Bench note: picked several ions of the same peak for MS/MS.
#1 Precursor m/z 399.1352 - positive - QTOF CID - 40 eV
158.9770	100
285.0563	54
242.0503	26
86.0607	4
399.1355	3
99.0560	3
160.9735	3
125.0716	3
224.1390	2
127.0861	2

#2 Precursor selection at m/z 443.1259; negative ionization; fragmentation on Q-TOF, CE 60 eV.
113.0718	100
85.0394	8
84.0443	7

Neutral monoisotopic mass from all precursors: 398.1279 from 399.1352 as [M+H]+; 398.1277 from 443.1259 as [M+HCOO]-.
- Formula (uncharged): C18H24Cl2N4O2
- Interpreted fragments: from the [M+HCOO]- precursor, 113.0718 C5H9N2O-, 85.0394 C3H5N2O-, 84.0443 C4H6NO-
- Tentative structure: O=C1CCN(C(=O)NC2CCN(Cc3ccc(Cl)c(Cl)c3)CC2)CCN1
